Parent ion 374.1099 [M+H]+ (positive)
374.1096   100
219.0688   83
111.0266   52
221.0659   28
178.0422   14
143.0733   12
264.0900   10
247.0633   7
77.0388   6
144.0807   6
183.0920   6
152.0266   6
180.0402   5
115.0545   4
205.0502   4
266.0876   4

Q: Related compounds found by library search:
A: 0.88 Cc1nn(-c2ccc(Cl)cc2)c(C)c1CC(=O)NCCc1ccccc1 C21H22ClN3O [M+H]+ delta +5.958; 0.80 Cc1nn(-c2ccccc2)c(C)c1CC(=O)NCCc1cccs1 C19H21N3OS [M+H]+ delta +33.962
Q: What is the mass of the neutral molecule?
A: 373.1016
Q: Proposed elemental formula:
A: C19H20ClN3OS
Q: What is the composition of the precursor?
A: C19H21ClN3OS+
Q: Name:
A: 2-[1-(4-chlorophenyl)-3,5-dimethyl-1H-pyrazol-4-yl]-N-[2-(thiophen-2-yl)ethyl]acetamide
Q: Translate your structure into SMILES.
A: Cc1nn(-c2ccc(Cl)cc2)c(C)c1CC(=O)NCCc1cccs1
Q: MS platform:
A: Bruker timsTOF Pro 2
Q: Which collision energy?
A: stepped 20/40/60 eV
Q: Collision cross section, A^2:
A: 194.0
